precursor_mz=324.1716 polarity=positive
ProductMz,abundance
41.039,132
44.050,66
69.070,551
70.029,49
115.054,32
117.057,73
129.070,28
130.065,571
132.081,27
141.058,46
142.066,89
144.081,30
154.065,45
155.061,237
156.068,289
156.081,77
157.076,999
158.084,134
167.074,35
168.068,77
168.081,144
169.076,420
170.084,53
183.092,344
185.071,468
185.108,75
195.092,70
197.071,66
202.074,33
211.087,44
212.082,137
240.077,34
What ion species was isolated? [M+H]+. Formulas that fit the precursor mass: C16H22FN3O3 (-0.6 ppm), C12H21N9S (+0.8 ppm), C9H22FN9OS (-2.7 ppm), C18H26ClNO2 (-2.7 ppm), C19H21N3O2 (+2.9 ppm); 16 CHNOPSFCl formulas within 5 ppm. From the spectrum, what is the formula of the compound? C19H21N3O2. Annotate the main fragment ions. 185.071 C11H9N2O+; 169.076 C11H9N2+; 157.076 C10H9N2+; 130.065 C9H8N+; 69.070 C5H9+. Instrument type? Orbitrap ID-X. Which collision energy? NCE 60.
